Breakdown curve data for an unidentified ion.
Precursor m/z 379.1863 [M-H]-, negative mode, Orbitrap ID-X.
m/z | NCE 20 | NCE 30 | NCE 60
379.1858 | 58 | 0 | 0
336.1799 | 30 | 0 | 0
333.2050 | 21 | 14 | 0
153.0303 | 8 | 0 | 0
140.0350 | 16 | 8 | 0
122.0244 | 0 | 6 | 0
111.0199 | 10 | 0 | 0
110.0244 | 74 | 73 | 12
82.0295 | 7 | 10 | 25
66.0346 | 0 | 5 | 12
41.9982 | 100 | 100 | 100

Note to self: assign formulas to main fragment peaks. 336.1799 C18H26NO5-; 140.0350 C6H6NO3-; 110.0244 C5H4NO2-; 41.9982 CNO-. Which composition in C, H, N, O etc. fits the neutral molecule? C19H28N2O6. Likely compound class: Nucleosides, nucleotides, and analogues > Pyrimidine nucleosides. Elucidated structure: CC(C)=CCCC(C)=CCOCC1OC(n2ccc(=O)[nH]c2=O)C(O)C1O. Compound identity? Simamycin.
